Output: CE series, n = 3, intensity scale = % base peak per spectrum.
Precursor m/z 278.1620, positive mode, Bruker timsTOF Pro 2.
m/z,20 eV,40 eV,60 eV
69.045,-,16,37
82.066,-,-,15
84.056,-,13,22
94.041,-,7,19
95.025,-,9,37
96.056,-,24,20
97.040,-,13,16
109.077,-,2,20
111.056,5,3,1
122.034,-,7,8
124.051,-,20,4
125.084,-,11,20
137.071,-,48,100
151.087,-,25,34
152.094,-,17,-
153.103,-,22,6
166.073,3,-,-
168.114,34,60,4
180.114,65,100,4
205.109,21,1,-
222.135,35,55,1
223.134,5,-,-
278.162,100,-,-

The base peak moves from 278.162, C13H20N5O2+, at the lowest energy to 137.071, C7H9N2O+, at the highest.
1. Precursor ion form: [M+H]+
2. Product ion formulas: 222.135 C10H16N5O+, 180.114 C9H14N3O+, 168.114 C8H14N3O+, 152.094 C6H10N5+, 151.087 C8H11N2O+, 137.071 C7H9N2O+, 124.051 C5H6N3O+, 97.040 C4H5N2O+
3. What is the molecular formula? C13H19N5O2
4. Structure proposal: CCc1nc(Cn2cc(NC(=O)C(C)(C)C)cn2)no1
5. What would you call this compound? N-{1-[(5-ethyl-1,2,4-oxadiazol-3-yl)methyl]-1H-pyrazol-4-yl}-2,2-dimethylpropanamide
